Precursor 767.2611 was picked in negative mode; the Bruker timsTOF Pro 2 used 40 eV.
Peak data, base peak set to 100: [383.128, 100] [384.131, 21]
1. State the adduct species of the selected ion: [2M-H]-
2. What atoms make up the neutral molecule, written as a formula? C17H24N2O6S
